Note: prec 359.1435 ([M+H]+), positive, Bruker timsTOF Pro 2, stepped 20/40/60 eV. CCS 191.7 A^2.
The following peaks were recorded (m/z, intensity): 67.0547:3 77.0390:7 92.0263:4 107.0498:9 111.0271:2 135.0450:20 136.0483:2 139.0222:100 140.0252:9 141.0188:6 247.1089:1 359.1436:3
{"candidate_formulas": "C27H18O (+1.3 ppm), C19H22N2O3S (+3.1 ppm), C11H18N8O6 (+3.6 ppm), C14H29Cl2N2O2P (+5.2 ppm); 89 CHNOPSFCl formulas within 10 ppm", "formula": "C19H22N2O3S", "diagnostic_ions": "135.0450 = methylenedioxybenzyl or methoxybenzoyl, 77.0390 = phenyl", "rdbe": "10", "groups": "amide; methoxy; benzene ring; piperazine; thiophene", "smiles": "COc1cccc(C(=O)N2CCN(C(=O)c3cc(C)c(C)s3)CC2)c1", "name": "1-(4,5-dimethylthiophene-2-carbonyl)-4-(3-methoxybenzoyl)piperazine"}
